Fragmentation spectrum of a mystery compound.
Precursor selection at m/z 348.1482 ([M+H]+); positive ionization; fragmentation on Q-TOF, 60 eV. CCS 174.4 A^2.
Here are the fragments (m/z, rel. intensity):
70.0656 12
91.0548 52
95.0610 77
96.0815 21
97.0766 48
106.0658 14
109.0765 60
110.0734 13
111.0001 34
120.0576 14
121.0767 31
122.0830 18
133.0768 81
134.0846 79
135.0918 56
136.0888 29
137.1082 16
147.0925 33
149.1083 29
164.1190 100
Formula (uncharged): C18H22ClN3O2. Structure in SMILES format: C1CCN(C(=O)C(C)Oc2ccccc2Cl)CC1c1cc(C)[nH]n1.
